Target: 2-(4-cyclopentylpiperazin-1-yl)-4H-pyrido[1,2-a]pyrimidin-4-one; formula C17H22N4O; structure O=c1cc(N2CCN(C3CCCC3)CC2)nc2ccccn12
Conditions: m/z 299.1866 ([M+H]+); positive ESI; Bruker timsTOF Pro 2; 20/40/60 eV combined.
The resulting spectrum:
```text
78.035[90]
112.113[74]
121.040[22]
121.077[29]
145.041[94]
147.056[32]
153.140[22]
160.088[62]
188.083[823]
214.098[95]
216.114[119]
231.125[71]
299.188[1000]
```
CCS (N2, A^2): 175.1
